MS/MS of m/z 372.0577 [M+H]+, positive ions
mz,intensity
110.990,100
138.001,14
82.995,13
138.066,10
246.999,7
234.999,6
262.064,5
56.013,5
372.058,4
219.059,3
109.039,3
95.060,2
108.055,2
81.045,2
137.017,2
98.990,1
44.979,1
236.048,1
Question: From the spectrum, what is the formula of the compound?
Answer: C16H13N5O2S2
Question: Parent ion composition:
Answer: C16H14N5O2S2+
Question: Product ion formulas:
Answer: 246.999 C11H7N2OS2+; 234.999 C10H7N2OS2+; 138.066 C6H8N3O+; 138.001 C6H4NOS+; 82.995 C4H3S+
Question: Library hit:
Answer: 1-METHYL-N-({5-[3-(THIOPHEN-2-YL)-1,2,4-OXADIAZOL-5-YL]THIOPHEN-2-YL}METHYL)-1H-PYRAZOLE-5-CARBOXAMIDE
Question: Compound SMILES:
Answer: Cn1nccc1C(=O)NCc1ccc(-c2nc(-c3cccs3)no2)s1
Question: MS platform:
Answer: Orbitrap ID-X, MSn scans merged into one pseudo-MS2
Question: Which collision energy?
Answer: NCE 15/20/40/60 merged
